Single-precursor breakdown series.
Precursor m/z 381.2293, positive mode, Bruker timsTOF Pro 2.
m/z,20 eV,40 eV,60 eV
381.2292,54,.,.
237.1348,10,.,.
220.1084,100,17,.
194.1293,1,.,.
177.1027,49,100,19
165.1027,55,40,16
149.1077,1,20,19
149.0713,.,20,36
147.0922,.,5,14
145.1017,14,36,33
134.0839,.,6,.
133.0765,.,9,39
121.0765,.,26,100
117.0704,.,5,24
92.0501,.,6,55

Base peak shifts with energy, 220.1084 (C11H14N3O2+) first, then 121.0765 (C7H9N2+) at the top of the ramp.
1. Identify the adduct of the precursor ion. [M+H]+
2. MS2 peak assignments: 220.1084 C11H14N3O2+, 177.1027 C10H13N2O+, 165.1027 C9H13N2O+, 149.1077 C9H13N2+, 149.0713 C8H9N2O+, 147.0922 C9H11N2+, 145.1017 C11H13+, 133.0765 C8H9N2+
3. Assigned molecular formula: C22H28N4O2
4. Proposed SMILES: CC1(C)CC(NC(=O)NCc2cccnc2N2CCOCC2)c2ccccc21
